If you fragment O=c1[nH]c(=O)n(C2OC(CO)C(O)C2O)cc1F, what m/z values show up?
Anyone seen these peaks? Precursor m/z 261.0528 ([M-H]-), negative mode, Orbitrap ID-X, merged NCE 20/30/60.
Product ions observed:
abundant: [41.998,171.021,261.052,108.009,129.010,65.998,128.015]
less abundant: [84.025,126.019,70.029,80.014,101.004]
